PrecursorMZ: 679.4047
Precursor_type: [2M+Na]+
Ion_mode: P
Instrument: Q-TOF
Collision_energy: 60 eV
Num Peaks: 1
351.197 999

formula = C16H26F2N4O
fragments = 351.197 C16H26F2N4NaO+
